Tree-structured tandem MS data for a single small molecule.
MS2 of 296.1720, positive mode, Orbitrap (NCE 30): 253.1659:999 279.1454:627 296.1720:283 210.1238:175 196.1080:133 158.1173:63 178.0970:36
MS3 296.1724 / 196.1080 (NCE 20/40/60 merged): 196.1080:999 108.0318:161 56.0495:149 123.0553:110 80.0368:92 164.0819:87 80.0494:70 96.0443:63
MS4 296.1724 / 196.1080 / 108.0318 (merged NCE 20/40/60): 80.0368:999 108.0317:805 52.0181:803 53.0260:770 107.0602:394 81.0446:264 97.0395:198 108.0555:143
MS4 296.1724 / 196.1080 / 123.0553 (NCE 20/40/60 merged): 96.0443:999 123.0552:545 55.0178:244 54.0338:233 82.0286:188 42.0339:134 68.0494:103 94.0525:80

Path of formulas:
C13H22N5O3+, minus C4H8N2O gives C9H14N3O2+, minus C4H10NO gives C5H4N2O+
C13H22N5O3+, minus C4H8N2O gives C9H14N3O2+, minus C3H7NO gives C6H7N2O+
Q: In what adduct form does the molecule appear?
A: [M+H]+
Q: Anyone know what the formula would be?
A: C13H21N5O3
Q: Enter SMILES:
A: COCc1nc(OC)cc(N2CCCN(C(N)=O)CC2)n1
